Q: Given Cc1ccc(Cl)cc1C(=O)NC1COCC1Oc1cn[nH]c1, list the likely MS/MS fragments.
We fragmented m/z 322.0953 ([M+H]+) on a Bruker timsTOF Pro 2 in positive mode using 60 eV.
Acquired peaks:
> 89.0389, 20% (C7H5+)
> 98.9999, 12%
> 125.0156, 100% (C7H6Cl+)
> 153.0104, 16% (C8H6ClO+)
Ion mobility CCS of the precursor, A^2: 170.5
